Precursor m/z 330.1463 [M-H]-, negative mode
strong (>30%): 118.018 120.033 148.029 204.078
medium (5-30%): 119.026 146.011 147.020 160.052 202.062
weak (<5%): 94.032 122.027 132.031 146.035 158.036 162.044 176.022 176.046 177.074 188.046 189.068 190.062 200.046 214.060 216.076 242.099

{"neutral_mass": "331.1532", "candidate_formulas": "C17H21N3O4 (+1.1 ppm), C10H18F5N7 (-2.4 ppm), C15H26FN3S2 (-5.0 ppm), C12H21F4N3O3 (+5.0 ppm), C13H27ClFNO5 (-7.9 ppm); 45 CHNOPSFCl formulas within 10 ppm", "formula": "C17H21N3O4", "fragments": "204.078 C10H10N3O2-, 120.033 C6H4N2O-, 118.018 C6H2N2O-", "rdbe": "9", "smiles": "c1nc2c(cc1C(=O)N(C)C1CC(OC)C13CCC3)NC(=O)CO2", "name": "N-{3-methoxyspiro[3.3]heptan-1-yl}-N-methyl-2-oxo-1H,2H,3H-pyrido[2,3-b][1,4]oxazine-7-carboxamide", "instrument": "Bruker timsTOF Pro 2", "collision_energy": "60 eV", "ccs": "186.3"}
